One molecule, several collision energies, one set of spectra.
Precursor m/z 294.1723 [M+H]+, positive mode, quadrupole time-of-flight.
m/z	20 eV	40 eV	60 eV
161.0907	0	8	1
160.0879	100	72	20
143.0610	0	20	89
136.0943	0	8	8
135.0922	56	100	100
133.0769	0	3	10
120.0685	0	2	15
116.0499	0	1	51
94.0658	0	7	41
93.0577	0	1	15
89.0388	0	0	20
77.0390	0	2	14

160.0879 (C9H10N3+) rules the low-energy spectrum, and 135.0922 (C8H11N2+) rules the high-energy one.
FORMULA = C17H19N5
SMILES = Cc1cccc2ncnc(NC3CCCc4nn(C)cc43)c12
